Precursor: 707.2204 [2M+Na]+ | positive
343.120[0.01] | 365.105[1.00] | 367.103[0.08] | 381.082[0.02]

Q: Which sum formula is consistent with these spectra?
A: C17H18N4O2S
Q: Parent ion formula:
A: C34H36N8NaO4S2+
Q: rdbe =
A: 11
Q: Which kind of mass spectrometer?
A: Bruker timsTOF Pro 2
Q: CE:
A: 20 eV
Q: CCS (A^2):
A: 261.2
